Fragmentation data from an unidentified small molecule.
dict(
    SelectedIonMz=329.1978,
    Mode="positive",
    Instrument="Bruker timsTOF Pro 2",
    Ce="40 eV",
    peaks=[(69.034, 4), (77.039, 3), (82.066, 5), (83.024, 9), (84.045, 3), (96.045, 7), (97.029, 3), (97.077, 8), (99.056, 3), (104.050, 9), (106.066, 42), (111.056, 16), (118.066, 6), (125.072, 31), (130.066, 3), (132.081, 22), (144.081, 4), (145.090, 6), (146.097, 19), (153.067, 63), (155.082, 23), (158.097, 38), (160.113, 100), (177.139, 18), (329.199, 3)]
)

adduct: [M+H]+
formula: C18H24N4O2
smiles: c1cccc(N2CCC(CNC(=O)CCCc3nc(C)no3)C2)c1
